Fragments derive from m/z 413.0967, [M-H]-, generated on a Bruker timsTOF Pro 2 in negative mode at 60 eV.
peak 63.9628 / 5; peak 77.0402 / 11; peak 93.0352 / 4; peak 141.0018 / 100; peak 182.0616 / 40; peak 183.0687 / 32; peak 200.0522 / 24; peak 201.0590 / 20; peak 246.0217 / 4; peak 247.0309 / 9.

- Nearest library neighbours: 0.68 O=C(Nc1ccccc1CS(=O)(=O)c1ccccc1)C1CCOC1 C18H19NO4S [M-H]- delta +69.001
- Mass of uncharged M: 414.1050
- Candidate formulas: C12H23Cl2F3N4O4 (-2.1 ppm), C21H19FN2O4S (-2.4 ppm), C14H19FN8O2S2 (-4.0 ppm); 241 CHNOPSFCl formulas within 10 ppm
- Which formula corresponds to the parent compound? C21H19FN2O4S
- Major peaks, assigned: 141.0018 C6H5O2S-, 77.0402 C6H5-, 63.9628 O2S-
- Report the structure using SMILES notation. COc1ccccc1N(CC(=O)Nc1cccc(F)c1)S(=O)(=O)c1ccccc1
